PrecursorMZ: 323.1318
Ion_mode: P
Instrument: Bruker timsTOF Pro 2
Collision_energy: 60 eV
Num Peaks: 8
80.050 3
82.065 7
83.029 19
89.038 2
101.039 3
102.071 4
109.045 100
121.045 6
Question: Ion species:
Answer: [M+H]+
Question: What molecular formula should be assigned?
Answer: C15H16F2N4O2
Question: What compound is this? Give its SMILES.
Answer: O=C(c1cn(Cc2cccc(F)c2)nn1)N1CC(F)CC1CO
